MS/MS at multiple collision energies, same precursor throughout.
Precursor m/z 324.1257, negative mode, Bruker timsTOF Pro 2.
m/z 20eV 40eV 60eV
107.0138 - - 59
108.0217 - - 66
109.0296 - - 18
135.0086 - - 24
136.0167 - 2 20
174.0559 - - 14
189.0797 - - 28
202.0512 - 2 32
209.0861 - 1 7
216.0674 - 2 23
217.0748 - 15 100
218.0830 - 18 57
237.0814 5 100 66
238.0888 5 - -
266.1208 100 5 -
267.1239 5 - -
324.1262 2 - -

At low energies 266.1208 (C14H17FNO3-) dominates the spectrum; 217.0748 (C12H11NO3-) does so at high energies.
What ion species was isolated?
[M-H]-
Which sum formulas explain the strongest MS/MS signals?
266.1208 C14H17FNO3-; 237.0814 C12H12FNO3-; 217.0748 C12H11NO3-; 202.0512 C11H8NO3-; 189.0797 C11H11NO2-; 174.0559 C10H8NO2-; 136.0167 C7H4O3-; 135.0086 C7H3O3-
Top-ranked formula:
C16H20FNO5
Identify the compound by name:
rac-2-{2-ethoxy-4-[(3R,4R)-3-fluoro-4-methylpyrrolidine-1-carbonyl]phenoxy}acetic acid
Q: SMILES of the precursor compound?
CCOc1cc(C(=O)N2CC(C)C(F)C2)ccc1OCC(=O)O
